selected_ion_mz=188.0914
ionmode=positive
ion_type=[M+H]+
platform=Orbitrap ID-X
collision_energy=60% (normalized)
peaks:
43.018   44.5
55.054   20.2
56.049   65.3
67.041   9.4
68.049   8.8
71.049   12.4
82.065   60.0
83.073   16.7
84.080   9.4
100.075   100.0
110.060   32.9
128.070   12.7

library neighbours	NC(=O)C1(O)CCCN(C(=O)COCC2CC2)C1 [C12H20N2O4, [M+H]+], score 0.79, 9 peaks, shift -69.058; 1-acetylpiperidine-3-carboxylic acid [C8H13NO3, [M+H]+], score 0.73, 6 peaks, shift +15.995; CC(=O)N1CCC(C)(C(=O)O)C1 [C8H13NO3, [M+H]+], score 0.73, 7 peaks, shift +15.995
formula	C8H13NO4
fragments	110.060 C6H8NO+; 100.075 C5H10NO+; 82.065 C5H8N+; 56.049 C3H6N+; 43.018 C2H3O+
rdbe	3
smiles	CC(=O)N1CCCC(O)(C(=O)O)C1
